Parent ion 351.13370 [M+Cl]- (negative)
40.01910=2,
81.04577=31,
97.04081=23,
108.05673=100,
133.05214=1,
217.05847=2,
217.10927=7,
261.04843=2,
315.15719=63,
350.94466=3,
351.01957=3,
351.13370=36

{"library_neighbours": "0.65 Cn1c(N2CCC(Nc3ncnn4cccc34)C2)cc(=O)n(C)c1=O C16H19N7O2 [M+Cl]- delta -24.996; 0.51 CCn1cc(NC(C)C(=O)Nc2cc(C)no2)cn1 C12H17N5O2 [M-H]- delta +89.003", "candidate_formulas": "C10H21ClN10 (+1.2 ppm), C15H20N6O2 (-1.5 ppm), C17H23F3O2 (-2.3 ppm), C10H23F3N6S (-4.4 ppm), C23H21F (+5.0 ppm); 15 CHNOPSFCl formulas within 5 ppm", "formula": "C15H20N6O2", "fragments": "315.15719 C15H19N6O2-, 217.10927 C11H13N4O-, 108.05673 C5H6N3-, 97.04081 C4H5N2O-, 81.04577 C4H5N2-", "smiles": "Cc1ncc(NC(=O)NC2CCCC2Oc2cnn(C)c2)cn1", "name": "rac-3-[(1R,2S)-2-[(1-methyl-1H-pyrazol-4-yl)oxy]cyclopentyl]-1-(2-methylpyrimidin-5-yl)urea", "instrument": "Orbitrap ID-X, MSn scans merged into one pseudo-MS2", "collision_energy": "stepped or merged NCE 15/20/40/60"}
